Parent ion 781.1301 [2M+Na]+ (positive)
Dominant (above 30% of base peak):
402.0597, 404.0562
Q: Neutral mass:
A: 379.0699
Q: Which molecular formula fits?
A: C18H13ClF3N3O
Q: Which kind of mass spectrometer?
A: Bruker timsTOF Pro 2
Q: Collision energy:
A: 40 eV
Q: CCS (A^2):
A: 281.4
